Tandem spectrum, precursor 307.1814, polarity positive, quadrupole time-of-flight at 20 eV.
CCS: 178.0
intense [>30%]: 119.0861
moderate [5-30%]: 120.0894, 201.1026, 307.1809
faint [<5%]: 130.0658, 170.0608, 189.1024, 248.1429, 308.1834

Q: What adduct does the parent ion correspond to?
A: [M+H]+
Q: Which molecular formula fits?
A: C20H22N2O
Q: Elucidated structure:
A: Cc1ccc(CN(C)C(=O)Cc2c[nH]c3ccccc23)c(C)c1
